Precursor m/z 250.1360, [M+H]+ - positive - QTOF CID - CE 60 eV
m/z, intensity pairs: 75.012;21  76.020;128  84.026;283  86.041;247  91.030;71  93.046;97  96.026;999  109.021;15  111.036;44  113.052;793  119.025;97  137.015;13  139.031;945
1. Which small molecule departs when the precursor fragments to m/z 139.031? C7H13N
2. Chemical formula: C13H16FN3O
3. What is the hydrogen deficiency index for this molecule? 7
4. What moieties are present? urea; pyridine; aryl fluoride
5. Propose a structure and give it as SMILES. O=C(Nc1cncc(F)c1)N1CCC12CCCC2
